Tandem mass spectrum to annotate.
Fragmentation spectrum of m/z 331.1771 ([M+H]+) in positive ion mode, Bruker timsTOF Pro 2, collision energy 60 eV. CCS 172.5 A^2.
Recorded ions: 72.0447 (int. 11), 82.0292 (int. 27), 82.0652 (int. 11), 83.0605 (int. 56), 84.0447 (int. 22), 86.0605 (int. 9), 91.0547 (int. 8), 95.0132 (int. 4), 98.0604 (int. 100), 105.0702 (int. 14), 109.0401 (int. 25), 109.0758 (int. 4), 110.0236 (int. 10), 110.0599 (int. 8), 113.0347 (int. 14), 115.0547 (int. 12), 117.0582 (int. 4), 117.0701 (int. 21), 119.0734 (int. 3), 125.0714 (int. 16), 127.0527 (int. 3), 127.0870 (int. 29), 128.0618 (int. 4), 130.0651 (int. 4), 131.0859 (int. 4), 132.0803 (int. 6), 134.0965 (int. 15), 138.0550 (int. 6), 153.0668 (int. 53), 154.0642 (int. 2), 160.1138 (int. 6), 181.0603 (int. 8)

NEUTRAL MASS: 330.1692
PRECURSOR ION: C17H23N4O3+
FRAGMENTS: 153.0668 C7H9N2O2+; 98.0604 C5H8NO+; 83.0605 C4H7N2+
FORMULA: C17H22N4O3
RDBE: 9
GROUPS: amide; imide; tertiary amine; urea; benzene ring
SMILES: c12ccccc1CCN(CCNC(=O)CCC1NC(=O)NC1=O)C2
NAME: 3-(2,5-dioxoimidazolidin-4-yl)-N-[2-(1,2,3,4-tetrahydroisoquinolin-2-yl)ethyl]propanamide
